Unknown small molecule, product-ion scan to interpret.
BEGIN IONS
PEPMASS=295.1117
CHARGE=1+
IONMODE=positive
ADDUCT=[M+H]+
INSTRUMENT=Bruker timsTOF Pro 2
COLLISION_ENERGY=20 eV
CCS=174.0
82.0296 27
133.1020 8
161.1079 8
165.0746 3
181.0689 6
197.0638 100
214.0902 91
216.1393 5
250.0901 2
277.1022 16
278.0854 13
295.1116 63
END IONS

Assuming [M+H]+, what neutral mass results? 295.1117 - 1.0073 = 294.1044 Da.
Elemental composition C14H18N2O3S (+2.1 ppm, RDBE 7), picked from 37 formulas within 10 ppm.
So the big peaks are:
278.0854 C14H16NO3S+, loss of ammonia (H3N)
277.1022 C14H17N2O2S+, loss of water (H2O)
214.0902 C10H16NO2S+, loss of C4H3NO
197.0638 C10H13O2S+, loss of C4H6N2O
181.0689 C10H13OS+, loss of C4H6N2O2
133.1020 C10H13+, loss of C4H6N2O3S
82.0296 C4H4NO+, loss of C10H15NO2S
Product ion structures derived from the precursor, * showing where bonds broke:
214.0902 *NS(=O)(=O)c1ccc(C(C)(C)C)cc1
197.0638 *S(=O)(=O)c1ccc(C(C)(C)C)cc1
133.1020 *c1ccc(C(C)(C)C)cc1
82.0296 *Cc1cocn1
The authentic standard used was 4-tert-butyl-N-[(1,3-oxazol-4-yl)methyl]benzene-1-sulfonamide, C14H18N2O3S, SMILES CC(C)(C)c1ccc(S(=O)(=O)NCc2cocn2)cc1.
